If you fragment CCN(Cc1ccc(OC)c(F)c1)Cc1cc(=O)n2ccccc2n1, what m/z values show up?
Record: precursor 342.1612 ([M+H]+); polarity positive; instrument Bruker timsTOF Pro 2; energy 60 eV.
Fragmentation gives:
>30%: [77.039 [C6H5+], 139.056 [C8H8FO+]]
5-30%: [91.054 [C7H7+], 96.037 [C6H5F+], 105.034 [C7H5O+], 109.045 [C7H6F+], 124.033]
<5%: [95.029 [C6H4F+]]
